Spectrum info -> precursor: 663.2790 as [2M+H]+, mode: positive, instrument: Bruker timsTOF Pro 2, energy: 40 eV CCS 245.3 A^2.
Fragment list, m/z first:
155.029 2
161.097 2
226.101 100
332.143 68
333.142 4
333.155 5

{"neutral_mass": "331.1354", "formula": "C17H21N3O2S", "precursor_ion": "C34H43N6O4S2+", "fragments": "226.101 C10H16N3OS+", "smiles": "CCNc1nc(C(=O)N2Cc3ccccc3OC(C)(C)C2)cs1"}
